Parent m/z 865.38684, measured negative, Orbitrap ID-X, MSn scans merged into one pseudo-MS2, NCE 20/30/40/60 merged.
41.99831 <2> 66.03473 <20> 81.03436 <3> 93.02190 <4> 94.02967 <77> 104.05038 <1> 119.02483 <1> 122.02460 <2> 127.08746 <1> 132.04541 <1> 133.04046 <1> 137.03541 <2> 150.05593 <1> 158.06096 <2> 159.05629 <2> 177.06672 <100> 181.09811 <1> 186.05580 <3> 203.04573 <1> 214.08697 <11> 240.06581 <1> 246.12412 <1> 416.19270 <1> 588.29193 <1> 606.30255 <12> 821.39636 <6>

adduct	[M-H]-
formula	C45H54N8O10
fragments	821.39636 C44H53N8O8-; 94.02967 C5H4NO-; 93.02190 C5H3NO-; 66.03473 C4H4N-
rdbe	23
class	Depsipeptides
groups	lactone, amide, lactam, ketone, aniline nitrogen, benzene ring, pyridine
name	Pristinamycin IA
smiles	O=C1NC(c2ccccc2)C(=O)OC(C)C(NC(=O)c2ncccc2O)C(=O)NC(CC)C(=O)N2CCCC2C(=O)N(C)C(Cc2ccc(N(C)C)cc2)C(=O)N2CCC(=O)CC12
